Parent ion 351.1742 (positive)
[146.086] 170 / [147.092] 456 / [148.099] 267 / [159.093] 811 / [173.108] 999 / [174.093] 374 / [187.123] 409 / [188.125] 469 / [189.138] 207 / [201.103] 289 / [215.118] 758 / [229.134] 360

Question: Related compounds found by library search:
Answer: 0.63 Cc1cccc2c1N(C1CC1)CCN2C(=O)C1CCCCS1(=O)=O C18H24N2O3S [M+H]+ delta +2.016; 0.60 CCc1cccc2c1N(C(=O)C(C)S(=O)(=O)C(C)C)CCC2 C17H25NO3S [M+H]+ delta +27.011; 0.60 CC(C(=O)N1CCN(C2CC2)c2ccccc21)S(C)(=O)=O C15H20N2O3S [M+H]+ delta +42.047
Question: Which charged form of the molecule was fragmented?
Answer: [M+H]+
Question: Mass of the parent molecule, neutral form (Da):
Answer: 350.1664
Question: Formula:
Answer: C18H26N2O3S
Question: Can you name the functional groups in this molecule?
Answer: amide, sulfone, aniline nitrogen, benzene ring
Question: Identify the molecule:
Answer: 1-(4-cyclopropyl-5-methyl-1,2,3,4-tetrahydroquinoxalin-1-yl)-2-(2-methylpropanesulfonyl)ethan-1-one
Question: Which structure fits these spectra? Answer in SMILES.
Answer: C(C(C)C)S(=O)(=O)CC(=O)N1CCN(C2CC2)c2c(C)cccc21
Question: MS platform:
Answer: Bruker timsTOF Pro 2
Question: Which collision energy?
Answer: 40 eV
Question: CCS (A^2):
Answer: 178.9
